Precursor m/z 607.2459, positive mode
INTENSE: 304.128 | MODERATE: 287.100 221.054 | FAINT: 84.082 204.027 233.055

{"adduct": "[2M+H]+", "formula": "C13H16F3N3O2", "smiles": "c1ccnc(C(=O)N2CCC(N)CC2)c1OCC(F)(F)F", "instrument": "Bruker timsTOF Pro 2", "collision_energy": "40 eV", "ccs": "229.5"}
